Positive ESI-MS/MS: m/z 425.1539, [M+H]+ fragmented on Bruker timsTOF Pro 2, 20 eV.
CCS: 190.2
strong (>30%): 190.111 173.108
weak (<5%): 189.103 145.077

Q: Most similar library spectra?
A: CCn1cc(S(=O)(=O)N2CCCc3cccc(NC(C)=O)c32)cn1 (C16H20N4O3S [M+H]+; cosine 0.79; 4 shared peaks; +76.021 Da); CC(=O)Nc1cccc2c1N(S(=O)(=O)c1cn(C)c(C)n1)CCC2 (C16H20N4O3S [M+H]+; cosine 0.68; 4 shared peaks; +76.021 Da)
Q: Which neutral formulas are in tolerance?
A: C23H24N2O4S (+2.2 ppm), C18H24F4N2O3S (+5.3 ppm), C15H25FN4O7S (+9.0 ppm); 215 CHNOPSFCl formulas within 10 ppm
Q: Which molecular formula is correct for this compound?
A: C23H24N2O4S
Q: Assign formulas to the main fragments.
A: 190.111 C11H14N2O+, 189.103 C11H13N2O+, 173.108 C11H13N2+
Q: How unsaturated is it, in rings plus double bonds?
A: 13
Q: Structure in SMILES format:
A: CCOc1ccc(S(=O)(=O)N2CCCc3cccc(NC(C)=O)c32)c2ccccc12
